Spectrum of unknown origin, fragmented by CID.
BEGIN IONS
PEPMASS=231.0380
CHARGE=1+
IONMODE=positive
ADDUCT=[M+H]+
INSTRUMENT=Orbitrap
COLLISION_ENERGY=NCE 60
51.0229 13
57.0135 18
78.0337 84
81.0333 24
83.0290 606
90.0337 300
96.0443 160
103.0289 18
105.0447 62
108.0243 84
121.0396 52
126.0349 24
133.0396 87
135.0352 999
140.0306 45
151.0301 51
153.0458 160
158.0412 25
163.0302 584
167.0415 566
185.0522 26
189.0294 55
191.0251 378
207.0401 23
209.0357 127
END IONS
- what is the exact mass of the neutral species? 230.0303
- Deduce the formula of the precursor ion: C9H6F3N2O2+
- Fragment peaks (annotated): 191.0251 C9H4FN2O2+; 167.0415 C8H5F2N2+; 163.0302 C8H4FN2O+; 133.0396 C7H5N2O+
- m/z 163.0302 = C8H4FN2O+
- Precursor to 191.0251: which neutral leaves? F2H2
- Give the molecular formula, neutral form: C9H5F3N2O2
- What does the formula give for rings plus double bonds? 7
- Which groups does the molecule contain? carboxylic acid; pyridine; imidazole; trifluoromethyl
- Please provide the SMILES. O=C(O)c1c(C(F)(F)F)nc2ccccn12
